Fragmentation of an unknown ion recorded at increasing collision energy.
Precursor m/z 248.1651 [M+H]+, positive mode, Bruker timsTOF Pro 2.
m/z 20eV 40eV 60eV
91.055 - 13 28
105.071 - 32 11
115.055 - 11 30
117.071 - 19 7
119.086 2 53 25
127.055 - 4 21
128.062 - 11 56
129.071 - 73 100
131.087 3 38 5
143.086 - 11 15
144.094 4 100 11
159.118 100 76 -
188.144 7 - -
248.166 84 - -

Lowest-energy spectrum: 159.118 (C12H15+) on top. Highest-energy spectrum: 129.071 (C10H9+) on top.
Q: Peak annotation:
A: 159.118 C12H15+; 144.094 C11H12+; 143.086 C11H11+; 131.087 C10H11+; 129.071 C10H9+; 128.062 C10H8+; 127.055 C10H7+; 119.086 C9H11+
Q: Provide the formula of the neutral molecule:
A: C15H21NO2
Q: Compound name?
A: 3-[2-(3,4-dimethylphenyl)pyrrolidin-1-yl]propanoic acid
Q: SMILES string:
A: Cc1ccc(C2CCCN2CCC(=O)O)cc1C
